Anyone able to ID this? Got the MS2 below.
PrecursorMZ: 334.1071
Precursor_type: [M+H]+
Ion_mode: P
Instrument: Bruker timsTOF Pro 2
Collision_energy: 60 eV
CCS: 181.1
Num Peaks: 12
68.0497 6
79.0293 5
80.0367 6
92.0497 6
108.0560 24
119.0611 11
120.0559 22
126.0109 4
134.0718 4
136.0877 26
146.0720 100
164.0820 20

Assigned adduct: [M+H]+. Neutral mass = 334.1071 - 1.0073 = 333.0998 Da.
Of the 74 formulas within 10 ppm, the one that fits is C15H16ClN5O2 (+1.7 ppm, RDBE 10).
Which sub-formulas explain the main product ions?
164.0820 C8H10N3O+, loss of C7H7ClN2O
146.0720 C8H8N3+, loss of C7H9ClN2O2
136.0877 C7H10N3+, loss of C8H7ClN2O2
120.0559 C6H6N3+, loss of C9H11ClN2O2
108.0560 C5H6N3+, loss of C10H11ClN2O2
Structural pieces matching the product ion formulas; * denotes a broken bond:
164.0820 *C1CC(O)CN1c1ccncn1
146.0720 *C1CC(*)N(c2ccncn2)C1
108.0560 *CN(*)c1ccncn1
Output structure O=C(NCc1ccc(Cl)cn1)C1CC(O)CN1c1ccncn1, formula C15H16ClN5O2.
